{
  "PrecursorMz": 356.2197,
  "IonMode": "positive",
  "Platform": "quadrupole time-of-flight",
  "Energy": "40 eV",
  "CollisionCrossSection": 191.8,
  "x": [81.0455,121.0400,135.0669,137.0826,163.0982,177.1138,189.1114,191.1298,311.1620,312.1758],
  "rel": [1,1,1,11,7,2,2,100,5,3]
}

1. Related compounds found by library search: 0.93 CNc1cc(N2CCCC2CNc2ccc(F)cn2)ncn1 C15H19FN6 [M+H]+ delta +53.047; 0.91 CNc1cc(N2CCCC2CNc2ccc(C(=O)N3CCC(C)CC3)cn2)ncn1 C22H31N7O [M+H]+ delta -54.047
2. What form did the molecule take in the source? [M+H]+
3. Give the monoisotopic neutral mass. 355.2121
4. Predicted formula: C18H25N7O
5. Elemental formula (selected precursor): C18H26N7O+
6. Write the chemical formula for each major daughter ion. 311.1620 C16H19N6O+; 191.1298 C10H15N4+; 163.0982 C8H11N4+; 137.0826 C6H9N4+
7. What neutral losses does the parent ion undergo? C2H7N (dimethylamine or ethylamine) to 311.1620
8. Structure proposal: CNc1cc(N2CCCC2CNc2ccc(C(=O)N(C)C)cn2)ncn1
9. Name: N,N-dimethyl-6-[({1-[6-(methylamino)pyrimidin-4-yl]pyrrolidin-2-yl}methyl)amino]pyridine-3-carboxamide
